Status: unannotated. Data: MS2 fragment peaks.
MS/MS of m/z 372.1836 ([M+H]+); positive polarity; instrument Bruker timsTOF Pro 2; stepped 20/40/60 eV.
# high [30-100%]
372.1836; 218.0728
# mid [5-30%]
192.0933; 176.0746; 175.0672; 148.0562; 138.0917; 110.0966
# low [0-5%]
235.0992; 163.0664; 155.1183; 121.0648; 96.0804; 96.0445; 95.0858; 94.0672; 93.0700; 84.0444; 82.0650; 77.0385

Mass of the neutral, [M+H]+ basis: 372.1836 - 1.0073 = 371.1763 Da
formula_candidates=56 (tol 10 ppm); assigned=C19H22FN5O2; error=+1.5 ppm; rdbe=11
Proposed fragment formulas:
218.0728 C11H9FN3O+, loss of C8H14N2O
192.0933 C10H11FN3+, loss of C9H12N2O2
176.0746 C10H9FN2+, loss of C9H14N3O2
175.0672 C10H8FN2+, loss of C9H15N3O2
138.0917 C8H12NO+, loss of C11H11FN4O
Fragment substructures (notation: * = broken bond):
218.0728 *C(=O)NCc1ccc(-n2ccnc2)c(F)c1
192.0933 *NCc1ccc(-n2ccnc2)c(F)c1
176.0746 *Cc1ccc(-n2ccnc2)c(F)c1
175.0672 *Cc1ccc(-n2ccnc2)c(F)c1
Note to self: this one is O=C1CCC(NC(=O)NCc2ccc(-n3ccnc3)c(F)c2)C(C2CC2)N1, C19H22FN5O2.
